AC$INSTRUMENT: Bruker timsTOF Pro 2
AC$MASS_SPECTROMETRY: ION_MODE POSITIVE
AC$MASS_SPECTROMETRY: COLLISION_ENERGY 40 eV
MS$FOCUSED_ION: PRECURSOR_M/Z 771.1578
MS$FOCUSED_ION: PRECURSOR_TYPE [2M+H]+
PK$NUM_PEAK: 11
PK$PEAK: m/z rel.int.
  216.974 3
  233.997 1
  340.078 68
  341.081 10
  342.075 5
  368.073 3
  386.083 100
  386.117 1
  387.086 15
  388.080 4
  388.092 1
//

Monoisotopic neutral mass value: 385.0751
State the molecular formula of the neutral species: C17H20ClNO5S
Output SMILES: CS(=O)(=O)c1ccc(Cl)c(C(=O)N2C(C(=O)O)CC3CCCCC32)c1
